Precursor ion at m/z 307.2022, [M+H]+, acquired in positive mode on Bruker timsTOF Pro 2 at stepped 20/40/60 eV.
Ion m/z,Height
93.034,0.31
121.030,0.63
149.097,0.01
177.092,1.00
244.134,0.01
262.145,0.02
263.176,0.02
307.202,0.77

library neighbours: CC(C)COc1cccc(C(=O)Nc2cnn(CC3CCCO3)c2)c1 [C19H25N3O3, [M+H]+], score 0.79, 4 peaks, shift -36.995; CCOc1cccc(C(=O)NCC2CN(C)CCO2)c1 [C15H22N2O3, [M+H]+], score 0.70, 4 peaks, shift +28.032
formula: C17H26N2O3
fragments: 177.092 C11H13O2+, 121.030 C7H5O2+, 93.034 C6H5O+
smiles: C(C)(C)COc1cccc(C(=O)N2CC(O)C(N(C)C)C2)c1
